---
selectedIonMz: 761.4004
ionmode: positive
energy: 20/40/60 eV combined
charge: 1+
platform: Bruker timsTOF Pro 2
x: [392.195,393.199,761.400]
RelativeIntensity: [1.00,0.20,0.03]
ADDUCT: [2M+Na]+
FORMULA: C21H27N3O3
FRAGMENTS: 392.195 C21H27N3NaO3+
